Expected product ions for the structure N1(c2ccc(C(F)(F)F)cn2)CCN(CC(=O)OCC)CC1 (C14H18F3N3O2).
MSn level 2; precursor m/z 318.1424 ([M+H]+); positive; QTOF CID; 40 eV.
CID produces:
**intense (30-100%)** 189.064
**moderate (5-30%)** 146.022, 215.079
**faint (0-5%)** 102.055, 130.087, 162.053, 163.049, 187.048
